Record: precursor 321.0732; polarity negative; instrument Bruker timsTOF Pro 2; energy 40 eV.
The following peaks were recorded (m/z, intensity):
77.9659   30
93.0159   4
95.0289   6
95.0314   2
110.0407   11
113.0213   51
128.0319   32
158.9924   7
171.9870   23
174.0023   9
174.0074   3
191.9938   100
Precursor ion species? [M-H]-
Deduce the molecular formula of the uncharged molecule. C12H16F2N2O4S
Compound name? (2S)-6-amino-2-(2,3-difluorobenzenesulfonamido)hexanoic acid
Which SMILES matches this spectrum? NCCCCC(NS(=O)(=O)c1cccc(F)c1F)C(=O)O
